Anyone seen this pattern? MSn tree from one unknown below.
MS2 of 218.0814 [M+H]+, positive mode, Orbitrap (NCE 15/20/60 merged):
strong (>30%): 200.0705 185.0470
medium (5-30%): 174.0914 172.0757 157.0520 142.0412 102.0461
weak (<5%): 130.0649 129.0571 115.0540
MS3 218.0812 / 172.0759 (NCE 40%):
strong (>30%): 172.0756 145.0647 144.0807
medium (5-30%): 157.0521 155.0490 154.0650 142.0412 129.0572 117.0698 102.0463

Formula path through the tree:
C12H12NO3+, minus CH2O2 gives C11H10NO+
Which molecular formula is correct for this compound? C12H11NO3
What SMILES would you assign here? COc1ccccc1-c1c[nH]cc1C(=O)O
